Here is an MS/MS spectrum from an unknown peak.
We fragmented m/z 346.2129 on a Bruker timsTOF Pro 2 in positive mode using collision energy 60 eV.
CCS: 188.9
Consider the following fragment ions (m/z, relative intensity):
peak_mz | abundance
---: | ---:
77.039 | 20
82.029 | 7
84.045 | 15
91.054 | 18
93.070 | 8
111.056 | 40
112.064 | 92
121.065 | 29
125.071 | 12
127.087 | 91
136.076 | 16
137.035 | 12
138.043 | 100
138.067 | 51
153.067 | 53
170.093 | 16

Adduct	[M+H]+
Formula	C19H27N3O3
Smiles	c1c(C)ccc(CNC(=O)c2c(C)nn(C)c2OC)c1OC(C)(C)C
